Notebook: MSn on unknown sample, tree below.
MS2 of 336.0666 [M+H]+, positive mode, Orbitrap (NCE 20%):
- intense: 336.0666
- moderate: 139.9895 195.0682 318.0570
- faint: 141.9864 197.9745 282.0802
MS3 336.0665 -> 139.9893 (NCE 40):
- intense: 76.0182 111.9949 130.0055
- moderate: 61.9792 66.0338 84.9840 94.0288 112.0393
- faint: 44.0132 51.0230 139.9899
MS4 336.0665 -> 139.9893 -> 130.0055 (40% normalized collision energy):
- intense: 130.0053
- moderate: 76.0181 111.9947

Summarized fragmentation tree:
C16H16Cl2N3O+ -(C10H13ClN2)-> C6H3ClNO+
Neutral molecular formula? C16H15Cl2N3O. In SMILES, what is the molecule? O=C(Nc1cccc(Cl)c1N1CCCC1)c1cccnc1Cl.
